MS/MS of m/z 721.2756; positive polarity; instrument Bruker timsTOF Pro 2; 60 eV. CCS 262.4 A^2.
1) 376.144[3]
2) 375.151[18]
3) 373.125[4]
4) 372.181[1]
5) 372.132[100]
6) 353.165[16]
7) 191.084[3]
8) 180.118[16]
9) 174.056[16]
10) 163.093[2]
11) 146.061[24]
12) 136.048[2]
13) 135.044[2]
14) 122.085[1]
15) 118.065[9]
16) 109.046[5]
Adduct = [2M+Na]+
Neutral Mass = 349.1426
Formula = C20H19N3O3
Groups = amide; benzene ring; pyrazole
Smiles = CC(C(=O)N(Cc1ccc2c(c1)OCO2)c1ccccc1)n1cccn1
Name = N-[(1,3-dioxaindan-5-yl)methyl]-N-phenyl-2-(1H-pyrazol-1-yl)propanamide
